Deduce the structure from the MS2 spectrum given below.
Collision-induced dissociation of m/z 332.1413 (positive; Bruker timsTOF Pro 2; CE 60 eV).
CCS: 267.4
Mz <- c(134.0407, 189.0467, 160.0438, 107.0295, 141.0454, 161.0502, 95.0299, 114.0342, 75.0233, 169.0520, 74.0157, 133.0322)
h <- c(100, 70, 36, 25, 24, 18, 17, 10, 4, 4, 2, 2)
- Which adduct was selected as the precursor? [M+H]+
- what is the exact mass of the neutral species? 331.1332
- What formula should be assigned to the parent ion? C17H19FN3O3+
- Top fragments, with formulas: 189.0467 C10H6FN2O+, 161.0502 C9H6FN2+, 160.0438 C9H5FN2+
- Give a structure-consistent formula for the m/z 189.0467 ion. C10H6FN2O+
- The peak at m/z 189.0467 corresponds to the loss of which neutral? C7H13NO2
- Which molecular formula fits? C17H18FN3O3
- Double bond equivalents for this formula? 10
- Which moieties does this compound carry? carboxylic acid; amide; benzene ring; piperidine; pyrazole; aryl fluoride
- Please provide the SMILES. CC1CC(C(=O)O)CCN1C(=O)c1ccn(-c2ccc(F)cc2)n1
